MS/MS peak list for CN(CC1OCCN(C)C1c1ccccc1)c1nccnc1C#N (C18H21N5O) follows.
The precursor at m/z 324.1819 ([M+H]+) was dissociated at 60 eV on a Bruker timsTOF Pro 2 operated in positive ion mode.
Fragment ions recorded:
#|MZ|INTENSITY|annotation
1|77.014|4|C4HN2+
2|79.029|32|C4H3N2+
3|93.045|19|C5H5N2+
4|94.041|6|
5|104.025|8|C5H2N3+
6|106.040|80|C5H4N3+
7|120.056|14|C6H6N3+
8|130.040|4|C7H4N3+
9|132.043|27|
10|147.067|100|C7H7N4+
CCS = 173.1
